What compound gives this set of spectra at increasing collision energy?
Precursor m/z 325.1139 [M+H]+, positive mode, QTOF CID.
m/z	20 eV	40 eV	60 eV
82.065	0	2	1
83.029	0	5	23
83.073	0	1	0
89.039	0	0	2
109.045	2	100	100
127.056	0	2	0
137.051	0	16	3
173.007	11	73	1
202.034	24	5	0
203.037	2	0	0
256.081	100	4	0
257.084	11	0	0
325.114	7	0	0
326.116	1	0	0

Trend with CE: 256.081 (C12H15FNO2S+) dominant early, 109.045 (C7H6F+) dominant late.
FRAGMENTS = 256.081 C12H15FNO2S+; 202.034 C8H9FNO2S+; 173.007 C7H6FO2S+; 109.045 C7H6F+
FORMULA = C14H17FN4O2S
SMILES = Cc1cc(S(=O)(=O)N2CCCC(n3ccnn3)C2)ccc1F
